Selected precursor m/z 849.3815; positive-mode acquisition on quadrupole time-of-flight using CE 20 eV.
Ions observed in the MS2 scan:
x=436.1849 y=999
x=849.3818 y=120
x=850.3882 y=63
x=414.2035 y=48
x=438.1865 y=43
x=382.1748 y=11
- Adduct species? [2M+Na]+
- Neutral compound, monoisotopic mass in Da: 413.1951
- What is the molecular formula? C22H27N3O5
- Ring/double-bond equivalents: 11
- Substructures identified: ester, amide, lactam, methoxy, benzene ring
- Structure, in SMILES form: CCCc1c(C(=O)Nc2ccc(OC)c(N3CCCC3=O)c2)[nH]c(C)c1C(=O)OC
